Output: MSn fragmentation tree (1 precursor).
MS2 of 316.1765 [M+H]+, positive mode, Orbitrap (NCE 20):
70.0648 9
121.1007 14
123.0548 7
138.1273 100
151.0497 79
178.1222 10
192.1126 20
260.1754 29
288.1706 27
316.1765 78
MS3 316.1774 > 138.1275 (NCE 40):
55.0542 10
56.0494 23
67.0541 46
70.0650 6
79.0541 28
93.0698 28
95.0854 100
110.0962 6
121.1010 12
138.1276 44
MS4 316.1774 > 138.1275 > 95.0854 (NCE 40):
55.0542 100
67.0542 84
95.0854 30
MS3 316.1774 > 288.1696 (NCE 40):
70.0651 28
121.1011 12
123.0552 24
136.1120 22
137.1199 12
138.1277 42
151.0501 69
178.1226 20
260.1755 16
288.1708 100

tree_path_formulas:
C16H22N5O2+ -(C7H6N4O2)-> C9H16N+ -(C2H5N)-> C7H11+
C16H22N5O2+ -(N2)-> C16H22N3O2+
Q: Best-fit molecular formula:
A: C16H21N5O2
Q: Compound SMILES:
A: Cc1cn2nnc(C(=O)N3CCCC3C3CCCC3)c2c(=O)[nH]1
